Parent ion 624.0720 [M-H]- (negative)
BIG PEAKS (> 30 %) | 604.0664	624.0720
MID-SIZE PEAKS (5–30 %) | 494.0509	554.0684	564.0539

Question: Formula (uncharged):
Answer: C26H17ClF9N3O3
Question: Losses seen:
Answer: FH (hydrogen fluoride) to 604.0664
Question: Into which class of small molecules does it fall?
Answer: Naphthalenecarboxylic acids and derivatives
Question: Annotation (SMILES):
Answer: O=C(CNC(=O)c1ccc(C2=NOC(c3cc(Cl)cc(C(F)(F)F)c3)(C(F)(F)F)C2)c2ccccc12)NCC(F)(F)F
Question: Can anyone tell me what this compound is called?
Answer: Afoxolaner
Question: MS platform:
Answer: Orbitrap ID-X
Question: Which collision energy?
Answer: 20% (normalized)
